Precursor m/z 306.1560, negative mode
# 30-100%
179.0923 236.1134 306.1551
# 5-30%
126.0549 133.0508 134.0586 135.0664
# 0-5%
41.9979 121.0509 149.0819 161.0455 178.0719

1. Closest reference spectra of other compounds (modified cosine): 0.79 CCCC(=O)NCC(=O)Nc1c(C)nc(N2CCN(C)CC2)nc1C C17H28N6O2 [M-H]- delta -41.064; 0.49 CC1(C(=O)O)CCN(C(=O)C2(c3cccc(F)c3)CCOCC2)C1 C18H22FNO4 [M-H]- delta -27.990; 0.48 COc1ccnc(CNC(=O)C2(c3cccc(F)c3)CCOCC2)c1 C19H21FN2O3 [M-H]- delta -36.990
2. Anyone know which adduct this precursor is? [M-H]-
3. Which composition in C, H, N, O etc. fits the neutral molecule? C14H21N5O3
4. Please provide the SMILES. CCCC(=O)NCC(=O)Nc1cnc(N2CCOCC2)nc1
5. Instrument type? Orbitrap ID-X
6. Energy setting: stepped or merged NCE 20/30/60
